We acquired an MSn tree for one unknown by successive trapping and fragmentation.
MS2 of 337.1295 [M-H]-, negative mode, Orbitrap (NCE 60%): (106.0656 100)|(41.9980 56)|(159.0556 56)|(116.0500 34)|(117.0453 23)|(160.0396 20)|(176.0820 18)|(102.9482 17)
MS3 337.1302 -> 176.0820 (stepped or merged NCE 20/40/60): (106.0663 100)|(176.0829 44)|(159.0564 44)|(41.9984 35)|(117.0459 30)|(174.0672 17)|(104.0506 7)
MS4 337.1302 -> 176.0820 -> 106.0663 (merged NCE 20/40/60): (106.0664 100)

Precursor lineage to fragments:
C18H17N4O3- -(C9H7NO2)-> C9H10N3O- -(C2H2N2O)-> C7H8N-
Question: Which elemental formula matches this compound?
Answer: C18H18N4O3
Question: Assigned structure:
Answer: CC(=O)Nc1ccc(C=NNC(=O)CNC(=O)c2ccccc2)cc1
